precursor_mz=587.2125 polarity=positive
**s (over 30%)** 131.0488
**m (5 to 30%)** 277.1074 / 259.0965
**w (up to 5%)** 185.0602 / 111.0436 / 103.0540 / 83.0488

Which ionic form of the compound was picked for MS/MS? [M+H]+. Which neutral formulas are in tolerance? C30H34O12 (+0.3 ppm), C17H35N10O9PS (+0.9 ppm), C28H35F4N2O3PS (+1.7 ppm); 350 CHNOPSFCl formulas within 5 ppm. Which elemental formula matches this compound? C30H34O12. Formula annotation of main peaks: 277.1074 C15H17O5+; 259.0965 C15H15O4+; 131.0488 C9H7O+. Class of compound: Cinnamic acids and derivatives / Cinnamic acid esters. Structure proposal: CC1OC(OCC2OC(OC(=O)C=Cc3ccccc3)C(O)C(O)C2O)C(OC(=O)C=Cc2ccccc2)C(O)C1O. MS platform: Orbitrap ID-X. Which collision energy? 30% (normalized).
